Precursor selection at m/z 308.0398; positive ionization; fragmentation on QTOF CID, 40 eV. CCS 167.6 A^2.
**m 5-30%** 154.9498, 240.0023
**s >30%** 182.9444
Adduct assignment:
[M+H]+
What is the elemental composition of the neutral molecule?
C13H14BrN3O
Functional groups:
amide; benzene ring; imidazole; aryl bromide
Structure, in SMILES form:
O=C(NCCCn1ccnc1)c1cccc(Br)c1
